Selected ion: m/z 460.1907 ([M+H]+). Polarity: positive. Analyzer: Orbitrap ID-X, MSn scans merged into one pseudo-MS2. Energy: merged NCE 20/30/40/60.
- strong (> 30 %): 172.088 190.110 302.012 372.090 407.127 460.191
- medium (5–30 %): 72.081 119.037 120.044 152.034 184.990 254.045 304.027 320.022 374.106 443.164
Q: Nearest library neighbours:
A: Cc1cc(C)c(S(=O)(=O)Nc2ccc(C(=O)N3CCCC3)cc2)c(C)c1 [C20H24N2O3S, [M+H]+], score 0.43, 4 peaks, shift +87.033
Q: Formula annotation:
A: C23H29N3O5S
Q: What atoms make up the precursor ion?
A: C23H30N3O5S+
Q: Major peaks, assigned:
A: 302.012 C14H8NO5S+; 190.110 C11H14N2O+; 172.088 C12H12O+
Q: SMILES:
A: CC(C)CCOc1ccc(S(=O)(=O)Nc2ccc(C(=O)N3CCCC3)cc2)cc1C(N)=O
